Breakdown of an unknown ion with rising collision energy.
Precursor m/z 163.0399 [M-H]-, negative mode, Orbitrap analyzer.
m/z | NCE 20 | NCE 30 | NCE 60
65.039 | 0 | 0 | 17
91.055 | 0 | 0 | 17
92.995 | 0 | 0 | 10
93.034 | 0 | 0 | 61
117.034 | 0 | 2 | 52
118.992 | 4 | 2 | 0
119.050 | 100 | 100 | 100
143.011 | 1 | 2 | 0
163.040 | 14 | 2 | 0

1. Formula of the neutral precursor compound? C9H8O3
2. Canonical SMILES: O=C(O)C1Cc2ccccc2O1
